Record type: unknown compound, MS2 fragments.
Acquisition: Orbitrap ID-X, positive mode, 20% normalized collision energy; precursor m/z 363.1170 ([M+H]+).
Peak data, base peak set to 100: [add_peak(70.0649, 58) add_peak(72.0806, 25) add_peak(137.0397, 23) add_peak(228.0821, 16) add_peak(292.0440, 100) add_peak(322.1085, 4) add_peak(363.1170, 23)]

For [M+H]+ the neutral molecule weighs 363.1170 - 1.0073 = 362.1097.
With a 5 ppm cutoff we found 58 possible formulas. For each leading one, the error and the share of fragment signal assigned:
C10H15FN8O6 -0.4 ppm, 98%
C18H19FN2O3S -0.9 ppm, 98%
C16H13F3N6O -1.6 ppm, 98%
C8H15ClF4N10 -2.4 ppm, 98%
C11H19FN8OS2 -2.8 ppm, 98%
Spectrum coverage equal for C18H19FN2O3S and C10H15FN8O6. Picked C18H19FN2O3S, -0.9 ppm, RDBE 10.
Subformula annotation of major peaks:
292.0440 C14H11FNO3S+, loss of pyrrolidine (C4H9N)
228.0821 C14H11FNO+, loss of C4H9NO2S
137.0397 C8H6FO+, loss of C10H14N2O2S
72.0806 C4H10N+, loss of C14H10FNO3S
70.0649 C4H8N+, loss of C14H12FNO3S; pyrrolinium (proline/pyrrolidine immonium)
Confirmed: Cc1cc(C(=O)Nc2ccc(S(=O)(=O)N3CCCC3)cc2)ccc1F (C18H19FN2O3S).
